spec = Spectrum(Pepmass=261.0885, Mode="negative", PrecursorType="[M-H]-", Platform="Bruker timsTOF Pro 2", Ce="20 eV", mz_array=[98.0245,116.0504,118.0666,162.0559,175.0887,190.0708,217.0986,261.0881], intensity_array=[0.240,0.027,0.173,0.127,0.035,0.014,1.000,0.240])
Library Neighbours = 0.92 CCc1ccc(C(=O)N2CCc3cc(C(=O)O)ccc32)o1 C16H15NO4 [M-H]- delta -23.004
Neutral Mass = 262.0954
Formula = C13H14N2O4
Fragments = 217.0986 C12H13N2O2-, 175.0887 C10H11N2O-, 162.0559 C9H8NO2-, 118.0666 C8H8N-, 98.0245 C4H4NO2-
Smiles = CC(=O)NCC(=O)N1CCc2cc(C(=O)O)ccc21
Name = 1-(2-acetamidoacetyl)-2,3-dihydro-1H-indole-5-carboxylic acid
